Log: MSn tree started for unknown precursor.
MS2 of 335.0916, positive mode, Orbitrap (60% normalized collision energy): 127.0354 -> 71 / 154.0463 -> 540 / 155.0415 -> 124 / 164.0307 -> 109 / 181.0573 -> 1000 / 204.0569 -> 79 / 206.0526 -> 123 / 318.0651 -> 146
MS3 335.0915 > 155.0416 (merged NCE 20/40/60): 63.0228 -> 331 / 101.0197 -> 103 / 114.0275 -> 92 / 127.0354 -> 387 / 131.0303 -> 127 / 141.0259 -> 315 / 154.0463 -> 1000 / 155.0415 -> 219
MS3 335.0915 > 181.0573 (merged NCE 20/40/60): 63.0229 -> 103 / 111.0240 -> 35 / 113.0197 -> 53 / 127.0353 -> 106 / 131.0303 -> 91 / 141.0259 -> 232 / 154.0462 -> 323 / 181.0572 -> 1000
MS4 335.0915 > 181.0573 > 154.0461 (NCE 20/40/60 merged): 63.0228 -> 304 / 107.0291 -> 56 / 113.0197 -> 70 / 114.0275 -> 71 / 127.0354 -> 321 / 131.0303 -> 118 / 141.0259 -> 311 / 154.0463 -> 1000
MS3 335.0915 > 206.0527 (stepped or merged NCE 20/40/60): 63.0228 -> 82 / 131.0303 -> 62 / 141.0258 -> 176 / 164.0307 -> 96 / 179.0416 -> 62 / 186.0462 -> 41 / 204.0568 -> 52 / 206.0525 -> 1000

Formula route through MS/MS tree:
C16H11F4N4+ -(C6H5F2N)-> C10H6F2N3+
Adduct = [M+H]+
Formula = C16H10F4N4
Smiles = Fc1cc(F)cc(Nc2ccnc(Nc3cc(F)cc(F)c3)n2)c1
Name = N-[2-(3,5-difluoroanilino)-4-pyrimidinyl]-N-(3,5-difluorophenyl)amine
